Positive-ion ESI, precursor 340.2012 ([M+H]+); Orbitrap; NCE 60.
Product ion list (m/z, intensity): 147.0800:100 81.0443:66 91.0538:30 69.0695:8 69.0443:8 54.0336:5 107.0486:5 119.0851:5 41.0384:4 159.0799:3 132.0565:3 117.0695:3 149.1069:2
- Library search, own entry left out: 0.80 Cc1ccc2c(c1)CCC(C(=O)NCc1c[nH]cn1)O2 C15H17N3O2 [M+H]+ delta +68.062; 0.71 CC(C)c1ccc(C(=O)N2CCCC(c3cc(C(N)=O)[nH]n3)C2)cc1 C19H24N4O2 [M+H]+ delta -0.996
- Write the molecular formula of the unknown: C20H25N3O2
- Formula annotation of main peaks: 147.0800 C10H11O+; 91.0538 C7H7+; 81.0443 C4H5N2+; 69.0695 C5H9+; 69.0443 C3H5N2+
- Does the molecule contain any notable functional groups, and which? amide; methoxy; benzene ring; pyrazole
- Proper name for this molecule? N-{[1-(cyclobutylmethyl)-1H-pyrazol-4-yl]methyl}-7-methoxy-2,3-dihydro-1H-indene-1-carboxamide
- Any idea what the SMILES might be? O(C)c1cccc2c1C(C(=O)NCc1cnn(CC3CCC3)c1)CC2
